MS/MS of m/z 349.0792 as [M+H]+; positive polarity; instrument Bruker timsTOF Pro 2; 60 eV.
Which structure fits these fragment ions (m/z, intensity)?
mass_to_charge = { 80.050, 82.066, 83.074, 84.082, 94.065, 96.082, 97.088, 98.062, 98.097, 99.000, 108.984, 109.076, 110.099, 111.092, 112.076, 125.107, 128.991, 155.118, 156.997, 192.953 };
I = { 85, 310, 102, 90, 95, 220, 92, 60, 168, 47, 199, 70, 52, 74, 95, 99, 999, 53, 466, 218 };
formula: C14H18ClFN2O3S
name: 4-(3-chloro-2-fluorobenzenesulfonyl)-6-methyl-octahydro-2H-pyrido[4,3-b][1,4]oxazine
smiles: O=S(=O)(c1cccc(Cl)c1F)N1CCOC2CCN(C)CC21
